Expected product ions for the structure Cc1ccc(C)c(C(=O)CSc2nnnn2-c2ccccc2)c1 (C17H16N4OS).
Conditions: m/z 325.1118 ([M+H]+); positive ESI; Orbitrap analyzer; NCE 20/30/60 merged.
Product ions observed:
44.9792,25 CHS+ / 65.0383,11 / 79.0539,6 C6H7+ / 91.0540,20 C7H7+ / 105.0697,43 C8H9+ / 107.0854,14 C8H11+
117.0446,20 / 117.0697,10 C9H9+ / 119.0603,12 / 119.0854,17 C9H11+ / 123.0802,7 / 133.0647,56 C9H9O+
147.0804,44 C10H11O+ / 151.0575,100 C9H11S+ / 163.0324,14 / 164.0290,5 C9H8OS+ / 179.0525,36 C10H11OS+ / 208.1122,19
282.0948,7 / 325.1115,19 C17H17N4OS+
